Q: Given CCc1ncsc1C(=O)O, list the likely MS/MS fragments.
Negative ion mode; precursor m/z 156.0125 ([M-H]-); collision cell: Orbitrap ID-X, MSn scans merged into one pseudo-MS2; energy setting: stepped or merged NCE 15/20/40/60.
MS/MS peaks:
Large, > 30 %: 85.012, 69.988, 112.022 [C5H6NS-]
